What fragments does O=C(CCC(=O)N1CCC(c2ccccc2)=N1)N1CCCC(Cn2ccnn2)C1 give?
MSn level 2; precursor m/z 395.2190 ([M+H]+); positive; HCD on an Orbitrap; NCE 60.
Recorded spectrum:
44.049	56	C2H6N+
81.070	114	C6H9+
95.049	92	C6H7O+
98.060	56	C5H8NO+
98.096	216	C6H12N+
130.065	999	C9H8N+
138.091	62	C8H12NO+
152.107	121	C9H14NO+
